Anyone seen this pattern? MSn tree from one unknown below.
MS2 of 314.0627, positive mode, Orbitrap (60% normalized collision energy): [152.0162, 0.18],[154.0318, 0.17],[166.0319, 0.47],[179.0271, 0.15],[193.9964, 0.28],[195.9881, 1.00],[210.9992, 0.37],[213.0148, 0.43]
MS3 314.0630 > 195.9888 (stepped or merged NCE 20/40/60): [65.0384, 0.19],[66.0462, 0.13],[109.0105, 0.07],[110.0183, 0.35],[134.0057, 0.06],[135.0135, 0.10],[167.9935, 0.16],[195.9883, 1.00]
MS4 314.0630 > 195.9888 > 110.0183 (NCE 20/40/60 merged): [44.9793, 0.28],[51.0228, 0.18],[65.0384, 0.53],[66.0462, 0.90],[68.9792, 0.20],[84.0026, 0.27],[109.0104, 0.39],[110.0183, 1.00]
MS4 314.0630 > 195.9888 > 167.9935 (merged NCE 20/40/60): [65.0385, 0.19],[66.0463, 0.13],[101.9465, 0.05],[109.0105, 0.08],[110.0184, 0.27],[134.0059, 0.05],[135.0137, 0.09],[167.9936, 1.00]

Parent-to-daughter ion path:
C12H16N3O3S2+ -(C4H10N2O2)-> C8H6NOS2+ -(CO)-> C7H6NS2+
1. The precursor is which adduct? [M+H]+
2. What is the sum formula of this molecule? C12H15N3O3S2
3. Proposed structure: S(CC(=O)OCC)c1nc2sc(C)c(C)c2c(=O)n1N
4. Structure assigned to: ethyl [(3-amino-5,6-dimethyl-4-oxo-3,4-dihydrothieno[2,3-d]pyrimidin-2-yl)sulfanyl]acetate
